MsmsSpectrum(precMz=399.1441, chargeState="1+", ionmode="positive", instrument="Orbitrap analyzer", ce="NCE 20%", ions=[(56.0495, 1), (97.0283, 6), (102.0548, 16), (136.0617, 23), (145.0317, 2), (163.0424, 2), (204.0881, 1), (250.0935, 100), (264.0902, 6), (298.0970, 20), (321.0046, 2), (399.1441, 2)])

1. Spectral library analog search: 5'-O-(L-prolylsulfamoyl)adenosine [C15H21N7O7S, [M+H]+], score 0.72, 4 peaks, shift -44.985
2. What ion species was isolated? [M]+
3. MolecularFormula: C15H23N6O5S+
4. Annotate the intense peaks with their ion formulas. 298.0970 C11H16N5O3S+; 250.0935 C10H12N5O3+; 136.0617 C5H6N5+
5. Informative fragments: 136.0617 = protonated adenine
6. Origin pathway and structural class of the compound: Carbohydrates / Nucleosides
7. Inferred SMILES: c1(N)ncnc2c1ncn2C1OC(C[S+](C)CCC(N)C(=O)O)C(O)C1O
8. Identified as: S-adenosyl-L-methionine
9. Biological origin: Homo sapiens, Arabidopsis thaliana
